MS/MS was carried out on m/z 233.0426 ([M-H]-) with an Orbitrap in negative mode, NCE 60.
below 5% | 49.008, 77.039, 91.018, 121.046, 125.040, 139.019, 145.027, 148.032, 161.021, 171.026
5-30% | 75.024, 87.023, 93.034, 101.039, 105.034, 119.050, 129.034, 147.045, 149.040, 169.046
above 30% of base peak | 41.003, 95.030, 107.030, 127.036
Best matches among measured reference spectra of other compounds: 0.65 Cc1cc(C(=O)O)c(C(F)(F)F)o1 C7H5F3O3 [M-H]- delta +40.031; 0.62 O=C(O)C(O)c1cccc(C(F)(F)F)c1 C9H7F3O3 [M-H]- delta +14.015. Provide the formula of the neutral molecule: C10H9F3O3. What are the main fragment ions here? 127.036 C7H5F2-, 107.030 C7H4F-, 41.003 C2HO-. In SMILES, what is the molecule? CC(O)(C(=O)O)c1cccc(C(F)(F)F)c1. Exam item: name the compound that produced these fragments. 2-hydroxy-2-[3-(trifluoromethyl)phenyl]propanoic acid.
